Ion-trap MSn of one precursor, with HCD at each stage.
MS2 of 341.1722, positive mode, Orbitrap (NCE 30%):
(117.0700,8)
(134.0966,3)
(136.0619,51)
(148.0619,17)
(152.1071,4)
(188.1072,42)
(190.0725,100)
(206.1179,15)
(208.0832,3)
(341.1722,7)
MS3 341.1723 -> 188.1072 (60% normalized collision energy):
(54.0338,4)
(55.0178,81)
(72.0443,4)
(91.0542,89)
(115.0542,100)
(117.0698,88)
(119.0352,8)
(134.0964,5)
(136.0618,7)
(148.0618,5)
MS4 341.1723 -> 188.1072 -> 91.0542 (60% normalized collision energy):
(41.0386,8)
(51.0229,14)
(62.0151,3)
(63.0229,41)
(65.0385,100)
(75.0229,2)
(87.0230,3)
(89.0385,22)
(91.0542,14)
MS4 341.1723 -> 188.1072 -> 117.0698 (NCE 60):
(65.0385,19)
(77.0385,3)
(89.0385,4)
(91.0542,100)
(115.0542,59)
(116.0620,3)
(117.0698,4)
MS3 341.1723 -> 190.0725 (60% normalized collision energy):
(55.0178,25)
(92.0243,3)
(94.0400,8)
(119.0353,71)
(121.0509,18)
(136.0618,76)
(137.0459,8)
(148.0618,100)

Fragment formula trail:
C17H21N6O2+ -(C5H7N5O)-> C12H14NO+ -(C5H7NO)-> C7H7+
C17H21N6O2+ -(C5H7N5O)-> C12H14NO+ -(C3H5NO)-> C9H9+
C17H21N6O2+ -(C9H13NO)-> C8H8N5O+
Adduct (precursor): [M+H]+. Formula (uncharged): C17H20N6O2. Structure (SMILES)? O=C(CCNc1ncnc2nc[nH]c12)NC(CO)Cc1ccccc1.
